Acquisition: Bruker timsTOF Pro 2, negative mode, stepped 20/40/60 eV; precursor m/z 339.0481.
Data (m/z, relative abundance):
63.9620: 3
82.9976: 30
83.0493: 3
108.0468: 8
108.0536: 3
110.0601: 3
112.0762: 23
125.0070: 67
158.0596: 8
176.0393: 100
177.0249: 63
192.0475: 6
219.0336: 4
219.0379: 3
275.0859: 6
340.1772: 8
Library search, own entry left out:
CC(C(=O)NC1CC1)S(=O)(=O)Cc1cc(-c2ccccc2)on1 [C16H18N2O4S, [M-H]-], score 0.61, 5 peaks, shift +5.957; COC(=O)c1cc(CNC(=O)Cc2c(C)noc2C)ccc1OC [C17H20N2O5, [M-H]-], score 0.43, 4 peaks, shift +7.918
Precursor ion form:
[M-H]-
Formulas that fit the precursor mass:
C14H16N2O4S2 (+0.7 ppm), C9H14ClF5N4S (+1.7 ppm), C19H10F2O4 (+1.9 ppm), C9H8F4N6O4 (+3.1 ppm); 119 CHNOPSFCl formulas within 10 ppm
Elemental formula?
C14H16N2O4S2
Q: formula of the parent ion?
C14H15N2O4S2-
Write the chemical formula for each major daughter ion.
176.0393 C6H10NO3S-; 112.0762 C6H10NO-; 110.0601 C6H8NO-; 82.9976 C4H3S-; 63.9620 O2S-
Candidate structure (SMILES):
CC(C(=O)NC1CC1)S(=O)(=O)Cc1cc(-c2cccs2)on1
